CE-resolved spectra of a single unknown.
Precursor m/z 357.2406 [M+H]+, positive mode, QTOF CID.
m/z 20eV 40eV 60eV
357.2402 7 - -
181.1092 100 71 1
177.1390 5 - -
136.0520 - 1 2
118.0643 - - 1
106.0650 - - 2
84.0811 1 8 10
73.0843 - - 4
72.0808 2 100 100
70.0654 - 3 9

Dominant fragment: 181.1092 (C8H13N4O+) at low energy, 72.0808 (C4H10N+) at high energy.
{"fragments": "181.1092 C8H13N4O+; 72.0808 C4H10N+", "formula": "C19H28N6O", "smiles": "CN(C)CCn1ccc(NC(=O)N2CCCC(Nc3ccccc3)C2)n1"}
